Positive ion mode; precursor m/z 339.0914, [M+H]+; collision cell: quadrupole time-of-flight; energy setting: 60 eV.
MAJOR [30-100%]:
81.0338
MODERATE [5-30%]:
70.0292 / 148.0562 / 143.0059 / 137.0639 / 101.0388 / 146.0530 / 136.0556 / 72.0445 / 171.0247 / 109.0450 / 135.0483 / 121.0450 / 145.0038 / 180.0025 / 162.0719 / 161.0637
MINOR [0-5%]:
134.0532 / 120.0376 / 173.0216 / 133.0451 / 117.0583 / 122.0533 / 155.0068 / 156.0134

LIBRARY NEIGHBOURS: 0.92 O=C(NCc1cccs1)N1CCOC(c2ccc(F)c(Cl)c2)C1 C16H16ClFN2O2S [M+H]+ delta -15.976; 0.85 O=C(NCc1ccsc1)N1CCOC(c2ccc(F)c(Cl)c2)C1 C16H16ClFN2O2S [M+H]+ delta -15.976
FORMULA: C16H16ClFN2O3
GROUPS: urea; benzene ring; morpholine; furan; aryl fluoride; aryl chloride
SMILES: O=C(NCc1ccco1)N1CCOC(c2ccc(F)c(Cl)c2)C1
